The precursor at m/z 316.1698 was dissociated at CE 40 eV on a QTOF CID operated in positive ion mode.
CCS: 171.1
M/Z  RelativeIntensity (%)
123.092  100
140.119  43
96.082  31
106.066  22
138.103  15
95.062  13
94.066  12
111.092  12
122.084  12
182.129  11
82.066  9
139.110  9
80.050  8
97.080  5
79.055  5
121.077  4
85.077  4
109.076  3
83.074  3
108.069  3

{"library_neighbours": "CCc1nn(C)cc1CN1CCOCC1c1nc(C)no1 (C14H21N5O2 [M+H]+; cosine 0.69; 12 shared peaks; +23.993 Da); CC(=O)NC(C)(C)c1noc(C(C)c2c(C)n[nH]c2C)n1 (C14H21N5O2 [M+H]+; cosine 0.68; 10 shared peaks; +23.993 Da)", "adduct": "[M+H]+", "formula": "C14H25N3O3S", "smiles": "CCC(C)CS(=O)(=O)N1CCCC(Cc2noc(C)n2)C1"}
